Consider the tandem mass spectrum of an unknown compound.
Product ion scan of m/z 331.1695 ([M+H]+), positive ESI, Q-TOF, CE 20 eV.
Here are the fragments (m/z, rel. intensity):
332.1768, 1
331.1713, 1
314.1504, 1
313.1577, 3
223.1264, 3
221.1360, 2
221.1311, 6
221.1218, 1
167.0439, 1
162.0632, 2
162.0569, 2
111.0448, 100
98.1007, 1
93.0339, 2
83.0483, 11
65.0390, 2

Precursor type [M+H]+; M(neutral) = 331.1695 - 1.0073 = 330.1622 Da.
Formula: C15H26N2O4S, +2.7 ppm, RDBE 4 (one of 47 candidates at 10 ppm).
Candidate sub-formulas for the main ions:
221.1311 C9H21N2O2S+, loss of C6H6O2
111.0448 C6H7O2+, loss of C9H20N2O2S
83.0483 C5H7O+, loss of C10H20N2O3S
The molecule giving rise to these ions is CC(C)S(=O)(=O)N1CCC(NCc2ccc(CO)o2)C(C)C1 (C15H26N2O4S).
The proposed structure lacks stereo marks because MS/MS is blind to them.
